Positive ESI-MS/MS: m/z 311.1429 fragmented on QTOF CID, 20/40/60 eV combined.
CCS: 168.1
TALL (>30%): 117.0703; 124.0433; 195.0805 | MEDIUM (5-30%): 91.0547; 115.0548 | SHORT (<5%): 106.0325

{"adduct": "[M+H]+", "formula": "C15H22N2O3S", "smiles": "CN(CCS(=O)(=O)CCC(N)=O)C1CCc2ccccc21", "name": "3-{2-[(2,3-dihydro-1H-inden-1-yl)(methyl)amino]ethanesulfonyl}propanamide"}
